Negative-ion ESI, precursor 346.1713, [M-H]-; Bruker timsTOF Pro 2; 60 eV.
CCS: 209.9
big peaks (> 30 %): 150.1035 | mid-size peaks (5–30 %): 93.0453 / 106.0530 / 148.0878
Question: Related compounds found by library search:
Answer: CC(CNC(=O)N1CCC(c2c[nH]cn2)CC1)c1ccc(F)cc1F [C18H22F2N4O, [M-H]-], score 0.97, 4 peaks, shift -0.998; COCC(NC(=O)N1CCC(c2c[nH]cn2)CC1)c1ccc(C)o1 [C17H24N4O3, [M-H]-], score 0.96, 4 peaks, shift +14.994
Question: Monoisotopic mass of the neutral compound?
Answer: 347.1780
Question: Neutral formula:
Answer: C17H25N5OS
Question: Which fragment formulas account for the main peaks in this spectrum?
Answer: 150.1035 C8H12N3-, 148.0878 C8H10N3-, 93.0453 C5H5N2-
Question: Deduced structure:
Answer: CC(C)Cc1nc(C)sc1NC(=O)N1CCC(c2c[nH]cn2)CC1
